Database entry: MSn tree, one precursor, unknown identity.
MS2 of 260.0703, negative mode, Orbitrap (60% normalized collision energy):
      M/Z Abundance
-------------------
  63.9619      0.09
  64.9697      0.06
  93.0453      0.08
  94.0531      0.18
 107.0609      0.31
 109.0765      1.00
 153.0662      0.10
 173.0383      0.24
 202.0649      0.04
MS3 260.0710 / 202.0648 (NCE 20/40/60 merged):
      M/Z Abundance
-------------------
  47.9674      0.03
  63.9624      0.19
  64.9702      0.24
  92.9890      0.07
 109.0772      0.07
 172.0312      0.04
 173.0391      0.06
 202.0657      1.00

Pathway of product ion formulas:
C9H14N3O4S-, minus C2H2O2 gives C7H12N3O2S-
1. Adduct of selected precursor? [M-H]-
2. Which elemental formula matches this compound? C9H15N3O4S
3. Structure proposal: C(=O)(O)CN(C)S(=O)(=O)c1c(C)nn(C)c1C
